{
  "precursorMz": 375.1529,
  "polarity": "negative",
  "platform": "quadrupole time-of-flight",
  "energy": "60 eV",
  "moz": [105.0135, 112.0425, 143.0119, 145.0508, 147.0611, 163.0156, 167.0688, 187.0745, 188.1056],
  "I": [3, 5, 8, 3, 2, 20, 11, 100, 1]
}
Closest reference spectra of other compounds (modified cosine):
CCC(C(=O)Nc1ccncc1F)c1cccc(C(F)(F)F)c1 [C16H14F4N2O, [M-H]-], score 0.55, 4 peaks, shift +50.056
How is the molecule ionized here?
[M+HCOO]-
Monoisotopic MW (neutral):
330.1555
Which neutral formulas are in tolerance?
C13H28ClFN2O2S (+0.9 ppm), C16H21F3N2O2 (-2.5 ppm), C18H25ClF2O (-4.6 ppm), C12H25F2N2O4P (+8.2 ppm), C18H28Cl2O (+9.0 ppm); 45 CHNOPSFCl formulas within 10 ppm
Molecular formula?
C16H21F3N2O2
Major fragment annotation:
187.0745 C10H10F3-, 143.0119 C7H2F3-
Anyone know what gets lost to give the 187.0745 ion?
C7H12N2O4
Connectivity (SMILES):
CC(C)(CNC(=O)CNC(=O)CC)c1cccc(C(F)(F)F)c1
